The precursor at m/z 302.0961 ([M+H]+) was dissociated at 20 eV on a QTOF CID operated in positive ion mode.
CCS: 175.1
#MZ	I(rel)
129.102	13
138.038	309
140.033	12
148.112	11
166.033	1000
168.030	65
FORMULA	C15H15N3O2S
GROUPS	amide, thioether, benzene ring, pyridine
SMILES	CC(Sc1ccccn1)C(=O)Nc1ccc(C(N)=O)cc1
